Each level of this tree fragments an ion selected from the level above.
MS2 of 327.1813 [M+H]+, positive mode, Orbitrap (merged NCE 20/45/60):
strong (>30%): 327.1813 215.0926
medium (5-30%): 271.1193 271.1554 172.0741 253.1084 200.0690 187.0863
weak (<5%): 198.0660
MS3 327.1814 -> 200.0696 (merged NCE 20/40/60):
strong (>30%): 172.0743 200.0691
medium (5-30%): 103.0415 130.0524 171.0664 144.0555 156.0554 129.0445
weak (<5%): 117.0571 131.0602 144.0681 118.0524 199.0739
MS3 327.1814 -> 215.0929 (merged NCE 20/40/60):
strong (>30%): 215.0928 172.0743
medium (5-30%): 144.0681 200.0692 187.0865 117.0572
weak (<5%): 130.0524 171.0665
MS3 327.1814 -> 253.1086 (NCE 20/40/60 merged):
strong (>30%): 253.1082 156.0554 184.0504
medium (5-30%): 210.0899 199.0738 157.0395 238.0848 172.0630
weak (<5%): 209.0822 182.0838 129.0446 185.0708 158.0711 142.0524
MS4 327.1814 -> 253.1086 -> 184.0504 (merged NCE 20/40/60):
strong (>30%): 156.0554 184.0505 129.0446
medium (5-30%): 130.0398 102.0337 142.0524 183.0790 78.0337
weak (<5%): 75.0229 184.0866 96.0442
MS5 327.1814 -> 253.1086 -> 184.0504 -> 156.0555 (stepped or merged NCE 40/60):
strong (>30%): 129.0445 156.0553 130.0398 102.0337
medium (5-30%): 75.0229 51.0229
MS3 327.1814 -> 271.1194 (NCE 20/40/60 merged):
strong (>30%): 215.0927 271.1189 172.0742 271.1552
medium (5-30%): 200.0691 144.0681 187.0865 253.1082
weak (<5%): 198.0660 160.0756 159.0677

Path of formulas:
C18H23N4O2+ -(C7H12O)-> C11H11N4O+
C18H23N4O2+ -(C4H10O)-> C14H13N4O+
C18H23N4O2+ -(C4H8)-> C14H15N4O2+
1. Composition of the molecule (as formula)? C18H22N4O2
2. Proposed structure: CCC(=O)Nc1nn(CC(C)C)c2nc3ccc(OC)cc3cc12
